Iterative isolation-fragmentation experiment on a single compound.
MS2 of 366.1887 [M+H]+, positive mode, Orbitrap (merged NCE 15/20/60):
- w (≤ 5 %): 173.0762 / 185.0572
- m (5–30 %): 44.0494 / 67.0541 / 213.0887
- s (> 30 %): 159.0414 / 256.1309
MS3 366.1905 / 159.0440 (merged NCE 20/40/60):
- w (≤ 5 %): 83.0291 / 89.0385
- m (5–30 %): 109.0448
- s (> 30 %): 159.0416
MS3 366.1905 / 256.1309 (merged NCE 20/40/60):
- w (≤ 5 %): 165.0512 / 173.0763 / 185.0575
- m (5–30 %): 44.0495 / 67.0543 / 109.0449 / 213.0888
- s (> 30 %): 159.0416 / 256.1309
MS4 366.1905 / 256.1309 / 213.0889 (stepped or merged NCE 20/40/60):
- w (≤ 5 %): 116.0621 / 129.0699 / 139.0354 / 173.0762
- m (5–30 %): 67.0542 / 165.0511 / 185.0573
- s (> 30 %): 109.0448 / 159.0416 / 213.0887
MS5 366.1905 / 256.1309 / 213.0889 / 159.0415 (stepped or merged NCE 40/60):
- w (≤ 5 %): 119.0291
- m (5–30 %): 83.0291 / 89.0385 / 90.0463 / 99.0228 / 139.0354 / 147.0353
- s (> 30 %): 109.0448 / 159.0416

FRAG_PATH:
C18H23F3N5+, minus C4H6N4 gives C14H17F3N+, minus C2H5N gives C12H12F3+, minus C4H6 gives C8H6F3+
Molecular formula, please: C18H22F3N5. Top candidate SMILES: CC(NC1CCCC1c1cccc(C(F)(F)F)c1)c1nnnn1C1CC1.
